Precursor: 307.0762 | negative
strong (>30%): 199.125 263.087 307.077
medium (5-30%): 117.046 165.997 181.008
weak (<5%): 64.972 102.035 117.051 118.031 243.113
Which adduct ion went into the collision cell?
[M-H]-
Identify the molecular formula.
C14H16N2O4S
Q: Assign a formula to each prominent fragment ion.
263.087 C13H15N2O2S-; 181.008 C7H5N2O2S-; 165.997 C7H4NO2S-; 102.035 C7H4N-
List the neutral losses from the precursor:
CO2 (carbon dioxide) to 263.087
IHD?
8
Substructures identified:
carboxylic acid; nitrile; sulfonamide; benzene ring; pyrrolidine
Q: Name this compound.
3-[1-(2-cyanobenzenesulfonyl)pyrrolidin-2-yl]propanoic acid
Give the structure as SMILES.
N#Cc1ccccc1S(=O)(=O)N1CCCC1CCC(=O)O
Which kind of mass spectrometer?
Bruker timsTOF Pro 2
CE:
20 eV
Collision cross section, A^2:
167.8
